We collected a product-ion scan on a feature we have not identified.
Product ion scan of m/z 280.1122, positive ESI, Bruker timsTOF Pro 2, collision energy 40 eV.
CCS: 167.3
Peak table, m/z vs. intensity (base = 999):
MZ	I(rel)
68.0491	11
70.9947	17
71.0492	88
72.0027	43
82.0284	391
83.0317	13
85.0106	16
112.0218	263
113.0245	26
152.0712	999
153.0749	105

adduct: [M+H]+
neutral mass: 279.1041
precursor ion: C13H18N3O2S+
formula: C13H17N3O2S
rdbe: 7
groups: amide; thiazole
smiles: Cc1csc(CNC(=O)c2c(C)noc2C(C)C)n1
